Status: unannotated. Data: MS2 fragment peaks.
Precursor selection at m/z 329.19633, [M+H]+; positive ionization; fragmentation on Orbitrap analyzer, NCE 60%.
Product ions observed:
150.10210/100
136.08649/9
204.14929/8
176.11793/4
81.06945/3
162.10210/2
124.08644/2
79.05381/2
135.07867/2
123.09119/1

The [M+H]+ assignment implies a neutral mass of 329.19633 - 1.0073 = 328.1891 Da.
Formula: C18H24N4O2, -2.7 ppm, RDBE 9 (one of 17 candidates at 5 ppm).
Key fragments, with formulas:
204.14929 C12H18N3+, loss of C6H7NO2
176.11793 C10H14N3+, loss of C8H11NO2
150.10210 C8H12N3+, loss of C10H13NO2
136.08649 C7H10N3+, loss of C11H15NO2
ID: C1CC(COc2cccc(OC)n2)CN(c2ncc(CC)cn2)C1  FORMULA: C18H24N4O2
